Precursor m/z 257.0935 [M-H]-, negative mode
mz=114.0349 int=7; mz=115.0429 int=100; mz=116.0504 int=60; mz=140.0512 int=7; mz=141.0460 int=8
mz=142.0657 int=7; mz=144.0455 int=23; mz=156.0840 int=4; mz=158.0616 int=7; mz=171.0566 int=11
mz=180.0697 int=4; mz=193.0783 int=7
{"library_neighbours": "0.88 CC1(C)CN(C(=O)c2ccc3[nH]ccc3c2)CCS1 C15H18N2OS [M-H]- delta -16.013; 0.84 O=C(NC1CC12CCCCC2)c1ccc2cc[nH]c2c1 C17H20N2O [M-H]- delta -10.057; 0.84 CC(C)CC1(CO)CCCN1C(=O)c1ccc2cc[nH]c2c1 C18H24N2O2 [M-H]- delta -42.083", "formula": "C14H14N2O3", "smiles": "C=CCN(CC(=O)O)C(=O)c1cccc2[nH]ccc12", "name": "2-[1-(1H-indol-4-yl)-N-(prop-2-en-1-yl)formamido]acetic acid", "instrument": "Bruker timsTOF Pro 2", "collision_energy": "40 eV", "ccs": "164.0"}
